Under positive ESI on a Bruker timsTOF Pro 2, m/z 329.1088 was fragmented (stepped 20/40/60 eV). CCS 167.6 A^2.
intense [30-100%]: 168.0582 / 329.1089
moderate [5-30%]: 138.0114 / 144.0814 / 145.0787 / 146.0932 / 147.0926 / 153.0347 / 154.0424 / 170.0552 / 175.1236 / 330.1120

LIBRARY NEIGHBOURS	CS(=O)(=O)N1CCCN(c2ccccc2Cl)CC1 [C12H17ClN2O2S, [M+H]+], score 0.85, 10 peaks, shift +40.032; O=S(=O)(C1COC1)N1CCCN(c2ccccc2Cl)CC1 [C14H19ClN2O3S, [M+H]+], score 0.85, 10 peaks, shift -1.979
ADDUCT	[M+H]+
CANDIDATE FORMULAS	C15H21ClN2O2S (+0.9 ppm), C11H19F6O2P (-3.5 ppm), C11H25N2O3PS2 (-8.8 ppm); 70 CHNOPSFCl formulas within 10 ppm
FORMULA	C15H21ClN2O2S
GROUPS	aniline nitrogen, sulfonamide, benzene ring, aryl chloride
SMILES	CC1(S(=O)(=O)N2CCCN(c3ccccc3Cl)CC2)CC1
